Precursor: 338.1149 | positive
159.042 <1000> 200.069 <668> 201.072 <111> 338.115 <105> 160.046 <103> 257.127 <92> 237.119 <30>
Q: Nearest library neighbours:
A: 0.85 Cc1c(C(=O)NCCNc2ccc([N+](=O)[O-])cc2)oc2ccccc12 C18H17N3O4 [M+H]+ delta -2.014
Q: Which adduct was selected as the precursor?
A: [M+NH4]+
Q: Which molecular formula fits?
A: C13H15F3N2O2S
Q: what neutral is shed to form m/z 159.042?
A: C5H13N3O2S
Q: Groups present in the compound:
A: nitrile; sulfonamide; benzene ring; trifluoromethyl
Q: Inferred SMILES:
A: c1cccc(C(F)(F)F)c1CS(=O)(=O)N(CC)CCC#N
Q: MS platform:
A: Bruker timsTOF Pro 2
Q: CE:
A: 20 eV
Q: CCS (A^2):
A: 169.2
